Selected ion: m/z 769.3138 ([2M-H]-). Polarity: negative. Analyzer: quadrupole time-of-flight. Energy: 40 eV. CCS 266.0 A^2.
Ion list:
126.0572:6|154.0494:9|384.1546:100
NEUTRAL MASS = 385.1613
FORMULA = C18H22F3N3O3
PRECURSOR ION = C36H43F6N6O6-
SMILES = O=C(O)C1CCCN1CC(=O)N1CCN(c2cccc(C(F)(F)F)c2)CC1
